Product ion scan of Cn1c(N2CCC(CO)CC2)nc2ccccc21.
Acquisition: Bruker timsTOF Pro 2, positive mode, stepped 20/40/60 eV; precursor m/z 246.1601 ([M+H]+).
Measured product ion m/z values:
masses <- c(92.0502, 118.0533, 119.0608, 131.0610, 132.0683, 133.0668, 145.0756, 146.0731, 148.0871, 160.0876, 172.0876, 174.1033, 200.1188, 246.1614)
heights <- c(20, 43, 64, 66, 73, 88, 39, 83, 61, 184, 38, 22, 34, 999)
Ion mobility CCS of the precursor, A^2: 157.9
